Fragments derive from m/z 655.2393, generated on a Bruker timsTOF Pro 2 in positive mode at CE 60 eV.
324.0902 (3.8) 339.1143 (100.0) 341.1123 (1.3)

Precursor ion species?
[2M+Na]+
State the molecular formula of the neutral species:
C17H20N2O2S
From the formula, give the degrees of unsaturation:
9
